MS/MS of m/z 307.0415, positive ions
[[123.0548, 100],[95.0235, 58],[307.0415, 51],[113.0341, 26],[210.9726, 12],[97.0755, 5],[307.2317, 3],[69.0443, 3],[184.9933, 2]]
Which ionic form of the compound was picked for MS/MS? [M+H]+
Formula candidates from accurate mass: C13H11ClN4OS (0.0 ppm), C11H4F6N4 (+0.7 ppm), C7H12F2N2O7S (+2.9 ppm), C18H7FO4 (+4.5 ppm); 39 CHNOPSFCl formulas within 5 ppm
Composition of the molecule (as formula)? C13H11ClN4OS
Anyone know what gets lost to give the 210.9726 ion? C5H8N2
SMILES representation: CCn1nccc1C(=O)Nc1nc2c(Cl)cccc2s1
Which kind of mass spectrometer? Orbitrap ID-X
CE: NCE 20/30/60 merged
